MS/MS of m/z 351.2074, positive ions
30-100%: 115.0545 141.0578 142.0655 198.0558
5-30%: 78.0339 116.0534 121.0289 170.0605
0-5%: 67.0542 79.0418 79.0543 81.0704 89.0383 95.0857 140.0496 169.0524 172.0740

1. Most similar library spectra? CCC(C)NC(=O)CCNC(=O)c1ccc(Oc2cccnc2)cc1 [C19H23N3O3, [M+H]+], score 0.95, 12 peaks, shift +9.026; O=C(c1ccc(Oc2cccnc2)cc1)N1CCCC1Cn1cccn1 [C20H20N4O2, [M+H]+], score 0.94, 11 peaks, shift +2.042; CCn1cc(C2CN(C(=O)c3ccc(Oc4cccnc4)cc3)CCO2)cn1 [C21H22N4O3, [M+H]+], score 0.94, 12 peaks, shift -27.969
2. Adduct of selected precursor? [M+H]+
3. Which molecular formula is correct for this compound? C22H26N2O2
4. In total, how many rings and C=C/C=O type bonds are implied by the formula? 11
5. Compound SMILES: O=C(c1ccc(Oc2cccnc2)cc1)N1CCCC(C2CCC2)CC1
6. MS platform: Bruker timsTOF Pro 2
7. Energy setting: 60 eV
8. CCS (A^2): 194.8
